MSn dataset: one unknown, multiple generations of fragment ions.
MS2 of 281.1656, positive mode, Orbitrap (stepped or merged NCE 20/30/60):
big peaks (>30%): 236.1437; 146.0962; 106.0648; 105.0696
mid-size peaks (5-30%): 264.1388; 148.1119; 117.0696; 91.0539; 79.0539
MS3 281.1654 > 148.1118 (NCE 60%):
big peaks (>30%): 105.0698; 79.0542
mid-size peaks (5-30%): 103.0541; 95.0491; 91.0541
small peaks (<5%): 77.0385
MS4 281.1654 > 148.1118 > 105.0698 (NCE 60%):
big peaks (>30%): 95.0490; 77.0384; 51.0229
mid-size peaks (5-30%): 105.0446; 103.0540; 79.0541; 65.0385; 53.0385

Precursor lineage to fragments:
C18H21N2O+ -(C8H7NO)-> C10H14N+ -(C2H5N)-> C8H9+
{"adduct": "[M+H]+", "formula": "C18H20N2O", "smiles": "c1cccc2c1CN(C(=O)C(N)c1ccccc1)CCC2"}
